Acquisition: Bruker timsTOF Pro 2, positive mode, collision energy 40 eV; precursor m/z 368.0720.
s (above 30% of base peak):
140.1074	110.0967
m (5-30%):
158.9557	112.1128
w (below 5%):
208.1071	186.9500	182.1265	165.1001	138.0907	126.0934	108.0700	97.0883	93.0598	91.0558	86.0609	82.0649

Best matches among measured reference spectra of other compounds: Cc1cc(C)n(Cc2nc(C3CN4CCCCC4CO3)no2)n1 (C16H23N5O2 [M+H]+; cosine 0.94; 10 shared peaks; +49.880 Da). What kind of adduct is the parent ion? [M+H]+. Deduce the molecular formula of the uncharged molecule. C14H18BrN5O2. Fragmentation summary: 140.1074 C8H14NO+, 112.1128 C7H14N+, 110.0967 C7H12N+. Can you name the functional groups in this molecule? tertiary amine, piperidine, morpholine, pyrazole, aryl bromide. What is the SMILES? Brc1cnn(Cc2nc(C3CN4CCCCC4CO3)no2)c1. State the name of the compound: 5-[(4-bromo-1H-pyrazol-1-yl)methyl]-3-[(3R)-octahydropyrido[2,1-c][1,4]oxazin-3-yl]-1,2,4-oxadiazole.
